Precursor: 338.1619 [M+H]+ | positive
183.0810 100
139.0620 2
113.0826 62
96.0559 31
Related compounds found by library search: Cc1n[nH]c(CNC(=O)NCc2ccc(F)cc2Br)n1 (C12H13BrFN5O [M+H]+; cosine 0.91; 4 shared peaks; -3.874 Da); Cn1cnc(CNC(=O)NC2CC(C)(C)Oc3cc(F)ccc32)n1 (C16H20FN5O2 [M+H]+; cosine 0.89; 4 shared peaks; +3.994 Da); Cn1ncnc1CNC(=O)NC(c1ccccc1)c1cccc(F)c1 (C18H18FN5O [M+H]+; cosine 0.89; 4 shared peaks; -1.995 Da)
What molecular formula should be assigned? C18H19N5O2
Determine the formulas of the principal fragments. 183.0810 C13H11O+; 113.0826 C4H9N4+; 96.0559 C4H6N3+
Structure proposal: CC(NC(=O)NCc1ccc(Oc2ccccc2)cc1)c1nc[nH]n1
What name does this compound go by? 1-[(4-phenoxyphenyl)methyl]-3-[1-(1H-1,2,4-triazol-3-yl)ethyl]urea
MS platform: Bruker timsTOF Pro 2
Which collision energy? 20 eV
CCS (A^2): 185.3
